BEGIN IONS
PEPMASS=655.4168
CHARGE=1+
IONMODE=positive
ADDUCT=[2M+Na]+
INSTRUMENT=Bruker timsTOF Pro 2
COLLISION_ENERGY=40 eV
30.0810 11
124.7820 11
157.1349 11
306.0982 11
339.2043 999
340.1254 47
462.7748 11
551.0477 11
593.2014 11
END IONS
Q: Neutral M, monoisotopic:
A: 316.2151
Q: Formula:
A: C19H28N2O2
Q: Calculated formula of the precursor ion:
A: C38H56N4NaO4+
Q: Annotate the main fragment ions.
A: 339.2043 C19H28N2NaO2+
Q: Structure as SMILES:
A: CCOC1CC1C(=O)NC1CCN(C(C)c2ccccc2)CC1
